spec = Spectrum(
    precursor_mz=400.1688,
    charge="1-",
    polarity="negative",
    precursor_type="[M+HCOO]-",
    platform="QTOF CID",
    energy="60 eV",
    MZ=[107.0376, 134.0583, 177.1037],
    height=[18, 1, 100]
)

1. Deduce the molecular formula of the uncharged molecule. C17H23F2N3O3
2. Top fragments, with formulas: 177.1037 C10H13N2O-; 107.0376 C6H5NO-
3. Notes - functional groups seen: aniline nitrogen; urea; benzene ring; pyrrolidine
4. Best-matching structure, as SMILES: c1cccc(N2CCC(NC(=O)NC3CCOCC3)C2)c1OC(F)F
